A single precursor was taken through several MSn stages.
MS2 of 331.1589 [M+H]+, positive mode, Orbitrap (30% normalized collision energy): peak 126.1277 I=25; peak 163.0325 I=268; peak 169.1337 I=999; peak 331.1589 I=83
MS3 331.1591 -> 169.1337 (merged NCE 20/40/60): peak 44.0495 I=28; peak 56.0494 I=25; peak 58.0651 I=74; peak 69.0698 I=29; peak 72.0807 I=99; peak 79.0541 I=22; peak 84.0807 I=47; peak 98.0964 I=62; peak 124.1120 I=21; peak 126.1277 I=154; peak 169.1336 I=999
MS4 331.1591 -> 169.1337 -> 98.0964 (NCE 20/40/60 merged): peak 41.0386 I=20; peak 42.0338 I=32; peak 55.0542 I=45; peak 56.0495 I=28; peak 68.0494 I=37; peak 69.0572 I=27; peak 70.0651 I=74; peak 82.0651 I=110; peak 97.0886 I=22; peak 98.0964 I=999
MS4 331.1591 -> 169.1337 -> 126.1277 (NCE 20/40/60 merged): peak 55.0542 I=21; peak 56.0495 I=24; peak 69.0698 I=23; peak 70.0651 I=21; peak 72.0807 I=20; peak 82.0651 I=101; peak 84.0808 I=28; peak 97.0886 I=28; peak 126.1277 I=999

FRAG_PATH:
C17H23N4OS+ -(C8H6N2S)-> C9H17N2O+ -(C3H5NO)-> C6H12N+
C17H23N4OS+ -(C8H6N2S)-> C9H17N2O+ -(CHNO)-> C8H16N+
{"formula": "C17H22N4OS", "smiles": "CCN1CCC(CNC(=O)c2nc(-c3ccccc3)ns2)CC1"}
